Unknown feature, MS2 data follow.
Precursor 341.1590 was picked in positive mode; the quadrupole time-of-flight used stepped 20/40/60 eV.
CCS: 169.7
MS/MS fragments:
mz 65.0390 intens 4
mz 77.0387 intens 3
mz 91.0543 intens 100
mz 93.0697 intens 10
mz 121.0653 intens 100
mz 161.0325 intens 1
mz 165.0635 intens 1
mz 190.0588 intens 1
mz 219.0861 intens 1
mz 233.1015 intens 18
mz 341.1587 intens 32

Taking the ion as [M+H]+, the neutral mass is 341.1590 - 1.0073 = 340.1517 Da.
Taking C16H19F3N4O from the 49 candidates at 10 ppm (+1.8 ppm error, RDBE 8).
Product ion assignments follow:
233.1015 C9H12F3N4+, loss of C7H8O
121.0653 C8H9O+, loss of C8H11F3N4
93.0697 C7H9+, loss of C9H11F3N4O
91.0543 C7H7+, loss of C9H13F3N4O; benzyl/tropylium
65.0390 C5H5+, loss of C11H15F3N4O
Structural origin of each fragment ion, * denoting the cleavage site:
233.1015 *CN(C)c1nc(N(C)C)cc(C(F)(F)F)n1
121.0653 *Cc1ccccc1OC
93.0697 *Cc1ccccc1*
91.0543 *Cc1ccccc1*
Final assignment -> N2-[(2-methoxyphenyl)methyl]-N2,N4,N4-trimethyl-6-(trifluoromethyl)pyrimidine-2,4-diamine, C16H19F3N4O, COc1ccccc1CN(C)c1nc(N(C)C)cc(C(F)(F)F)n1
